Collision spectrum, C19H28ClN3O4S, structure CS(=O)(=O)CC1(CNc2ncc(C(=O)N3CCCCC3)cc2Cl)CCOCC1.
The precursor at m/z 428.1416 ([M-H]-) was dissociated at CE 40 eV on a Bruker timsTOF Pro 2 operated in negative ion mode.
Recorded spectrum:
BEGIN PEAKS
428.1429 (24)
238.0763 (78)
202.0978 (7)
78.9861 (100)
63.9625 (14)
END PEAKS
CCS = 205.9
